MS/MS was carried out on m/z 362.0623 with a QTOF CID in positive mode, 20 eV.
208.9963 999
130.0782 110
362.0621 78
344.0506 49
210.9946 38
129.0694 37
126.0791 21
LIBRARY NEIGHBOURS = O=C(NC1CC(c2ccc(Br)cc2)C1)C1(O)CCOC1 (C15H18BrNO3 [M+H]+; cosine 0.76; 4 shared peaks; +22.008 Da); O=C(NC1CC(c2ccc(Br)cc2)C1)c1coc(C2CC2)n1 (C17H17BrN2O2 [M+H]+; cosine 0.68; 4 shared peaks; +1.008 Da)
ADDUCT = [M+H]+
FORMULA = C15H16BrN5O
SMILES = O=C(NC1(c2nnn[nH]2)CC1)C1(c2cccc(Br)c2)CCC1
